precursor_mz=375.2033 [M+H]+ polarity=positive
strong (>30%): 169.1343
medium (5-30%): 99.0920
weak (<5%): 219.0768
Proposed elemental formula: C19H26N4O4
Annotation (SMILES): COc1ccc(OCc2noc(CN3CCN(C(=O)C(C)C)CC3)n2)cc1
MS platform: Bruker timsTOF Pro 2
Which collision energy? 20 eV
CCS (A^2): 178.0
